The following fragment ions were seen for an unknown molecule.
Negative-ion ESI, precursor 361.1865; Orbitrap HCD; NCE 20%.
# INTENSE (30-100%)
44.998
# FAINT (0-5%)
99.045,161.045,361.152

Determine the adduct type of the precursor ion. [M+HCOO]-
What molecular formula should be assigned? C16H28O6
Structure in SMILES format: C=CC(C)(CCC=C(C)C)OC1OC(CO)C(O)C(O)C1O
Best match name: linalool glucoside
